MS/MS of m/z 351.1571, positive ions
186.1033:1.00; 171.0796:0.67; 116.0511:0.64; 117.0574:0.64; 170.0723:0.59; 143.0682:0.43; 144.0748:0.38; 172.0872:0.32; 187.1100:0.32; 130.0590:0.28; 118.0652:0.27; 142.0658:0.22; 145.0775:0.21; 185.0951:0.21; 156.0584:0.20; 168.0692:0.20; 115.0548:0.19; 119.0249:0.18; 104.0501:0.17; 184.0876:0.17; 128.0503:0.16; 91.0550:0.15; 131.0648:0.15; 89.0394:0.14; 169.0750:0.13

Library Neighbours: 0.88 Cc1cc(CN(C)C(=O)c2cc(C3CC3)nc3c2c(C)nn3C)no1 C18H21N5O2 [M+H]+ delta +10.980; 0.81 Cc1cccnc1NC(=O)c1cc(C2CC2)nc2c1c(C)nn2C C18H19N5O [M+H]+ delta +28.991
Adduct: [M+H]+
Formula: C18H18N6O2
Groups: amide; pyridine; pyrazole
Smiles: Cc1nn(C)c2nc(C3CC3)cc(C(=O)Nc3cccc(C(N)=O)n3)c12
Instrument: Bruker timsTOF Pro 2
Collision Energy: 60 eV
Ccs: 176.7
